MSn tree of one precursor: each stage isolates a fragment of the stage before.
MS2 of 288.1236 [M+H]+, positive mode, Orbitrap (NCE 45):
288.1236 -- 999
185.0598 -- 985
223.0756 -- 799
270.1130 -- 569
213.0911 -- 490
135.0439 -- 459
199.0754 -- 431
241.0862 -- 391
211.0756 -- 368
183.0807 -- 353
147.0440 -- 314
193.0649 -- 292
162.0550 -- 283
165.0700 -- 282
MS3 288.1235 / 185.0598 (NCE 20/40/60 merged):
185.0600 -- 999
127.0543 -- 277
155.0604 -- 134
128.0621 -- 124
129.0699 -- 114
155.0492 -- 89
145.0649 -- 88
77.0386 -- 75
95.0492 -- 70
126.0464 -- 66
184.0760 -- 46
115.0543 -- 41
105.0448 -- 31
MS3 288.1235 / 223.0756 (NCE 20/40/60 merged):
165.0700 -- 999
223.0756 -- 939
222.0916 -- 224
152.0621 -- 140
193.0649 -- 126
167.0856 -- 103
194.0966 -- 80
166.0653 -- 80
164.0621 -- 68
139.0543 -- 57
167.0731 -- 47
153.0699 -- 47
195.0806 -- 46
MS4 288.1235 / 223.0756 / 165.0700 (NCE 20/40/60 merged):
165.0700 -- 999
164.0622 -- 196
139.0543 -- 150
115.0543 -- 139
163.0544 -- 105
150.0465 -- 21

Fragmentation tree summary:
C16H18NO4+, minus C4H9NO2 gives C12H9O2+
C16H18NO4+, minus CH7NO2 gives C15H11O2+, minus C2H2O2 gives C13H9+
1. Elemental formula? C16H17NO4
2. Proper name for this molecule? Hippagine
3. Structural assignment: OC1C=C2C3CN(Cc4cc5c(cc43)OCO5)C2CC1O
4. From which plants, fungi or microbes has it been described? Pancratium maritimum, Pancratium canariense and 2 more
